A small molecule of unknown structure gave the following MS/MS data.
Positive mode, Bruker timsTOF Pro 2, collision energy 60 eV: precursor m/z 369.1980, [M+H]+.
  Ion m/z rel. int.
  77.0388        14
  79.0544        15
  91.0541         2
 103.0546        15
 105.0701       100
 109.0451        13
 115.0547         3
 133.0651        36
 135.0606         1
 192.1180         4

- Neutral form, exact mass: 368.1900
- What's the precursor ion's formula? C22H26FN2O2+
- Main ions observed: 192.1180 C12H15FN+, 133.0651 C9H9O+, 115.0547 C9H7+, 109.0451 C7H6F+, 105.0701 C8H9+, 103.0546 C8H7+, 79.0544 C6H7+, 77.0388 C6H5+
- Loss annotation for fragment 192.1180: C10H11NO2
- Anything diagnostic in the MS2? 109.0451 = fluorobenzyl; 91.0541 = benzyl/tropylium; 77.0388 = phenyl
- Top-ranked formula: C22H25FN2O2
- What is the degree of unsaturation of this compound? 11
- Inferred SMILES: O1CCC(NC(=O)CN2CCCC2Cc2ccc(F)cc2)c2ccccc21
- Can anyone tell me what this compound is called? N-(3,4-dihydro-2H-1-benzopyran-4-yl)-2-{2-[(4-fluorophenyl)methyl]pyrrolidin-1-yl}acetamide
